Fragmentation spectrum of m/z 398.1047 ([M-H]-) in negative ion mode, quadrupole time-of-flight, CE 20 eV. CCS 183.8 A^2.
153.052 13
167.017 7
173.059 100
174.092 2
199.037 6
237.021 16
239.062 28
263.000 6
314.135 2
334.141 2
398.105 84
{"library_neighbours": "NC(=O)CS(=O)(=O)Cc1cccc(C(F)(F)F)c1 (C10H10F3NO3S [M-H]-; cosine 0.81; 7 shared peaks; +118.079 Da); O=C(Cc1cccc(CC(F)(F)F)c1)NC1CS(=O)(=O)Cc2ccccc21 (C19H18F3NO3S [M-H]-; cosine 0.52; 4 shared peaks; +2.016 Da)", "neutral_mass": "399.1116", "formula": "C19H20F3NO3S", "precursor_ion": "C19H19F3NO3S-", "smiles": "c1(C(F)(F)F)ccccc1CS(=O)(=O)CC(=O)Nc1cccc(C(C)C)c1"}
